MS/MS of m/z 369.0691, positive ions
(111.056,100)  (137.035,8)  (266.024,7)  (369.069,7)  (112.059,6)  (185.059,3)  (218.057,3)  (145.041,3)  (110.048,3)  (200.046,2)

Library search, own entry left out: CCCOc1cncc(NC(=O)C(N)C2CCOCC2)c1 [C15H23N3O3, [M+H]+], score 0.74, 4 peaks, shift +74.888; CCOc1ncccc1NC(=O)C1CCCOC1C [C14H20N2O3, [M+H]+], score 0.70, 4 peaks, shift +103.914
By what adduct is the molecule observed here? [M+H]+
Candidate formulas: C13H24Cl2F2OS2 (+1.2 ppm), C14H16N4O4S2 (+1.4 ppm), C11H12N8O5S (-9.0 ppm), C17H18ClFN2S2 (+9.3 ppm); 174 CHNOPSFCl formulas within 10 ppm
Which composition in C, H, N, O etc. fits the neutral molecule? C14H16N4O4S2
Which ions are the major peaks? 266.024 C10H8N3O4S+; 137.035 C6H5N2O2+; 111.056 C5H7N2O+
Give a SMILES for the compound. O=C(Nc1cnccc1O)c1cc(S(=O)(=O)N2CCSCC2)c[nH]1
Which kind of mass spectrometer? Bruker timsTOF Pro 2
Collision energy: stepped 20/40/60 eV
CCS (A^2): 196.0
